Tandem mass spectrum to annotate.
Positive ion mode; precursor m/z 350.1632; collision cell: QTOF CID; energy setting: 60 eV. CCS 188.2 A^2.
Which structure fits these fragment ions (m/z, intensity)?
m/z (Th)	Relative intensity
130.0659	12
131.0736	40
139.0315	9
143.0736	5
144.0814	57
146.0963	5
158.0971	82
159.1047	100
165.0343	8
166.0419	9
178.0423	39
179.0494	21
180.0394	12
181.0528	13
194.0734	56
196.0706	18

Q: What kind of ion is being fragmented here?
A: [M+H]+
Q: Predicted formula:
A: C18H24ClN3O2
Q: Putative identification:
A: 2-(7-chloro-8-methyl-1,2,3,4-tetrahydroquinolin-1-yl)-N-[2-oxo-2-(pyrrolidin-1-yl)ethyl]acetamide
Q: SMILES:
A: Cc1c(Cl)ccc2c1N(CC(=O)NCC(=O)N1CCCC1)CCC2
